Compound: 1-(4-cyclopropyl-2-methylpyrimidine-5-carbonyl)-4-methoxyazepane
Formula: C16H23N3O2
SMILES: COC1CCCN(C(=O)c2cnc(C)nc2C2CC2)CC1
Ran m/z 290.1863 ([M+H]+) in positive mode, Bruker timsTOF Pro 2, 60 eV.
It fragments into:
- major (over 30%): 122.0604 [C7H8NO+],94.0651 [C6H8N+],92.0494 [C6H6N+],77.0385 [C6H5+],65.0386 [C5H5+]
- moderate (5 to 30%): 161.0707 [C9H9N2O+],133.0764 [C8H9N2+],121.0765 [C7H9N2+],120.0443 [C7H6NO+],96.0810 [C6H10N+],79.0542 [C6H7+],67.0544 [C5H7+]
CCS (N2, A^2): 171.7
